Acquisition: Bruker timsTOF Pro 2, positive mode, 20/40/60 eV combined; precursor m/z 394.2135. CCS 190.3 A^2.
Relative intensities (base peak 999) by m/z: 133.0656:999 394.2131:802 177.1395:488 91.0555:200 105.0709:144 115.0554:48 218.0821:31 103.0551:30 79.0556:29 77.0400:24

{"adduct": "[M+H]+", "formula": "C23H27N3O3", "groups": "amide; tertiary amine; benzene ring; piperazine", "smiles": "c1ccc2c(c1)CCOC2C(=O)NCC(=O)N1CCN(Cc2ccccc2)CC1"}
